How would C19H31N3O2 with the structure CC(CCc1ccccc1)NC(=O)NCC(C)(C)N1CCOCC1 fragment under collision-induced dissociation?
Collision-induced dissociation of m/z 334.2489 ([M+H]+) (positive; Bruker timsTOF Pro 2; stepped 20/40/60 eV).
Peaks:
72.0813:11%
88.0761:6%
91.0548:15%
159.1500:3%
185.1294:13%
247.1810:63%
334.2494:100%
CCS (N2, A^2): 180.2
